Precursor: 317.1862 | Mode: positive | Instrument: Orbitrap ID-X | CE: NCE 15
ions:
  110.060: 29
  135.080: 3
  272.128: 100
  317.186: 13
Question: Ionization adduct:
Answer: [M+H]+
Question: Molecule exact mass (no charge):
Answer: 316.1787
Question: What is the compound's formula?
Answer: C18H24N2O3
Question: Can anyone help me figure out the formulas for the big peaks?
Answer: 272.128 C16H18NO3+; 110.060 C6H8NO+
Question: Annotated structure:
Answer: CCOc1ccc(CC(=O)NCC(c2ccco2)N(C)C)cc1
